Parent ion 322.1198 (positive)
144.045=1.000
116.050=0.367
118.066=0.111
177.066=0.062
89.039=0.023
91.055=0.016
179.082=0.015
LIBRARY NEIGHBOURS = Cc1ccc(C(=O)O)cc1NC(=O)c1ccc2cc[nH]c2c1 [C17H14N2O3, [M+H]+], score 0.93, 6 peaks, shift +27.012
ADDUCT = [M+H]+
CANDIDATE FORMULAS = C15H16FN3O4 (+0.1 ppm), C17H20ClNO3 (-2.0 ppm), C18H15N3O3 (+3.7 ppm), C12H16N7O2P (+6.9 ppm); 52 CHNOPSFCl formulas within 10 ppm
FORMULA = C18H15N3O3
SMILES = c1c(C(=O)Nc2ccc3c(c2)N(C)C(=O)CO3)ccc2[nH]ccc12
NAME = N-(4-methyl-3-oxo-3,4-dihydro-2H-1,4-benzoxazin-6-yl)-1H-indole-5-carboxamide
INSTRUMENT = Bruker timsTOF Pro 2
COLLISION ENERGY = 40 eV
CCS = 181.4
